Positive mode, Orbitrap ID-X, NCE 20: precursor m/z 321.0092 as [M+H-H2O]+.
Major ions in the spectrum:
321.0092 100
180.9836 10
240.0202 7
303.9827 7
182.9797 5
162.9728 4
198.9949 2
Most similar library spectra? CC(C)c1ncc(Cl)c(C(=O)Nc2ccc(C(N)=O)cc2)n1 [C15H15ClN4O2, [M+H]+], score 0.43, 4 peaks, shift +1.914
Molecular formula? C14H11ClN2O4S
PRECURSOR_FORMULA: C14H10ClN2O3S+
Neutral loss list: H3N (ammonia) to 303.9827
Annotation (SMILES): NS(=O)(=O)c1cc(C2(O)NC(=O)c3ccccc32)ccc1Cl
What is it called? chlorthalidone
